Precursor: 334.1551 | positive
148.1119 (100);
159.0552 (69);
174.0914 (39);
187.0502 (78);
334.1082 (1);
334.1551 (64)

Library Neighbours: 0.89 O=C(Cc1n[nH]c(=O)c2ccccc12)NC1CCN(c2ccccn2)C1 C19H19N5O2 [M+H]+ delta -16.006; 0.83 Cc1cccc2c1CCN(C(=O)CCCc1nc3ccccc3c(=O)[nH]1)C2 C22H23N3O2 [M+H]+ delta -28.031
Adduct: [M+H]+
Candidate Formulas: C20H19N3O2 (+0.3 ppm), C9H24FN5O5S (-1.2 ppm), C17H23ClF3N (+2.1 ppm), C12H23N5O4S (+2.2 ppm), C8H22F2N7O3P (-3.5 ppm); 23 CHNOPSFCl formulas within 5 ppm
Formula: C20H19N3O2
Fragments: 187.0502 C10H7N2O2+; 174.0914 C11H12NO+; 159.0552 C9H7N2O+; 148.1119 C10H14N+
Rdbe: 13
Smiles: CC1Cc2ccccc2N(C(=O)Cc2n[nH]c(=O)c3ccccc23)C1
Instrument: Orbitrap ID-X
Collision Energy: 20% (normalized)
